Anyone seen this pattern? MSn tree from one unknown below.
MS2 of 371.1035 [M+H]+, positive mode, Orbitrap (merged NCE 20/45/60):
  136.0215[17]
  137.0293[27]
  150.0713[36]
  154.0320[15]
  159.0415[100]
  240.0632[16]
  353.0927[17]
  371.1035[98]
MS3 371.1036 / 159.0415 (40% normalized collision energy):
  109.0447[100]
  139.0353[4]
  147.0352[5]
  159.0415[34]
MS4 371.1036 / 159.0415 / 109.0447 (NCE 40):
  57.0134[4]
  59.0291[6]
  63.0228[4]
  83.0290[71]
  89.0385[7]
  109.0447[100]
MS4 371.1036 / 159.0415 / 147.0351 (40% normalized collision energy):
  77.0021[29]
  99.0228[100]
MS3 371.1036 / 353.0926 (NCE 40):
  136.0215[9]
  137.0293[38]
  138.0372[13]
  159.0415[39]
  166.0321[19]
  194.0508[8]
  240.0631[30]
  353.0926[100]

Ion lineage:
C17H18F3N2O2S+, minus C9H12N2O2S gives C8H6F3+, minus CF2 gives C7H6F+
C17H18F3N2O2S+, minus H2O gives C17H16F3N2OS+
1. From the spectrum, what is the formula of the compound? C17H17F3N2O2S
2. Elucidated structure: CN(Cc1ccccc1C(F)(F)F)C(=O)c1cnc(C2CCCO2)s1
